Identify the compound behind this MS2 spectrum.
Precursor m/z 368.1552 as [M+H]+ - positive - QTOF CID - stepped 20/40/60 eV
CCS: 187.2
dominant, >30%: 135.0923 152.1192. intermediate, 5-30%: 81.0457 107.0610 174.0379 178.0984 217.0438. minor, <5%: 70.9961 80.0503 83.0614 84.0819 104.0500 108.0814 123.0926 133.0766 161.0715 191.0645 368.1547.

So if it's [M+H]+, the molecule itself is 368.1552 - 1.0073 = 367.1479 Da.
Candidates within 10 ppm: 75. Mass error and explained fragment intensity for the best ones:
C14H16F3N9 -0.4 ppm, 100%
C13H20F3N5O4 +3.2 ppm, 100%
C19H21N5OS +3.4 ppm, 100%
C11H17F4N9O -3.5 ppm, 100%
Although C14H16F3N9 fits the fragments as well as C19H21N5OS does, the formula is C19H21N5OS (+3.4 ppm, RDBE 12).
Fragment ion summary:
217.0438 C11H9N2OS+, loss of C8H13N3
174.0379 C10H8NS+, loss of C9H14N4O
152.1192 C8H14N3+, loss of C11H8N2OS
135.0923 C8H11N2+, loss of C11H11N3OS
81.0457 C4H5N2+, loss of C15H17N3OS
Output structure O=C(NCc1csc(-c2ccccc2)n1)N1CCCCC1c1cc[nH]n1, formula C19H21N5OS.
Alternative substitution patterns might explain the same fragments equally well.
